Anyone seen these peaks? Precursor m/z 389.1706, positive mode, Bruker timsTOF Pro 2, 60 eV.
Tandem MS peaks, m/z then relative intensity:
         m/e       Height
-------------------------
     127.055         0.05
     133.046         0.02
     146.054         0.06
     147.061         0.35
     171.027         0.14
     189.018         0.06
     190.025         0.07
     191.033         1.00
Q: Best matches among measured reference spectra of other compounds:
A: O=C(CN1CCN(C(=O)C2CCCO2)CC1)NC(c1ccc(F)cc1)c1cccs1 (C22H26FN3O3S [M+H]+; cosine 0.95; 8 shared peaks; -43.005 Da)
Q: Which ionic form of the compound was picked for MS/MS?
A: [M+H]+
Q: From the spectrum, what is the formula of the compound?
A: C21H25FN2O2S
Q: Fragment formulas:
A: 191.033 C11H8FS+; 190.025 C11H7FS+; 189.018 C11H6FS+
Q: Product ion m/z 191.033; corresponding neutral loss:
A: C10H18N2O2
Q: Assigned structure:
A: O=C(CN1CCOC2CCCCC21)NC(c1ccc(F)cc1)c1cccs1
